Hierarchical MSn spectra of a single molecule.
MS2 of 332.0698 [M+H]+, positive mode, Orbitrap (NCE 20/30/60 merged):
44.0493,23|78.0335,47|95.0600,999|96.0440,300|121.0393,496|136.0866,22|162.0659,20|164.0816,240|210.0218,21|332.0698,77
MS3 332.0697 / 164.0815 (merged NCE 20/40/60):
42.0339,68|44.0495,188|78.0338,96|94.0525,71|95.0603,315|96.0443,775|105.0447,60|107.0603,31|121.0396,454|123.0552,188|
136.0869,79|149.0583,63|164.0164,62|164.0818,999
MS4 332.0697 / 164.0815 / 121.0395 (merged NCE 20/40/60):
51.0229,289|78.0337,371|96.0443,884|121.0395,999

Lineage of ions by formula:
C15H14N3O4S+, minus C7H4O3S gives C8H10N3O+, minus C2H5N gives C6H5N2O+
{"formula": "C15H13N3O4S", "smiles": "CN1C(C(=O)Nc2ccccn2)=C(O)c2ccccc2S1(=O)=O", "name": "piroxicam"}
